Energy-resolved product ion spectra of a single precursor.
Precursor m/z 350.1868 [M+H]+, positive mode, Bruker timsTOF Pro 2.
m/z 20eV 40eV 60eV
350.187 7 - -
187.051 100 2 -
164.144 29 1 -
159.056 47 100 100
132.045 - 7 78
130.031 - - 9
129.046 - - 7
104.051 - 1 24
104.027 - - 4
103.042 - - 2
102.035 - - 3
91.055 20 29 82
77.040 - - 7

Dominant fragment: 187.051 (C10H7N2O2+) at low energy, 159.056 (C9H7N2O+) at high energy.
Chemical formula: C21H23N3O2
Output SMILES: CCC(C)N(Cc1ccccc1)C(=O)Cn1ncc2ccccc2c1=O
Identify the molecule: N-benzyl-N-(butan-2-yl)-2-(1-oxo-1,2-dihydrophthalazin-2-yl)acetamide
